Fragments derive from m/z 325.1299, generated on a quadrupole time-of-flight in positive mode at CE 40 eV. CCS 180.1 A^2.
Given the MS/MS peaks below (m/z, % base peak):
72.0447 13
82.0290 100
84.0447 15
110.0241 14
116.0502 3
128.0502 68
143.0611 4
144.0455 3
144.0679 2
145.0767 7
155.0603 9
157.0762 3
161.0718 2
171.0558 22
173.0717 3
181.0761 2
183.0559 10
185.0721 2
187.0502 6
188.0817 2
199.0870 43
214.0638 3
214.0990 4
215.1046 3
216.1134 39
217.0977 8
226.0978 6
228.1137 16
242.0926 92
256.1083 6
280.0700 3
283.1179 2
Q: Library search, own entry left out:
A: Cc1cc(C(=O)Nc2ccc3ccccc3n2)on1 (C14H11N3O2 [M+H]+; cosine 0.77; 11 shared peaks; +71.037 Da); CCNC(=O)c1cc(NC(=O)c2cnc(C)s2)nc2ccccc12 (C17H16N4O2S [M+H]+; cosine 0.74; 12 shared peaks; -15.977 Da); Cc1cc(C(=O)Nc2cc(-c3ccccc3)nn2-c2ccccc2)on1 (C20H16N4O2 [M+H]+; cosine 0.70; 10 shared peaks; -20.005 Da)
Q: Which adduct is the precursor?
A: [M+H]+
Q: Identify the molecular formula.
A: C17H16N4O3
Q: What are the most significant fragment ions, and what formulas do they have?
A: 242.0926 C13H12N3O2+; 128.0502 C9H6N+; 82.0290 C4H4NO+
Q: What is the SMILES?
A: CCNC(=O)c1cc(NC(=O)c2cc(C)no2)nc2ccccc12
Q: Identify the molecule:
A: N-ethyl-2-(3-methyl-1,2-oxazole-5-amido)quinoline-4-carboxamide
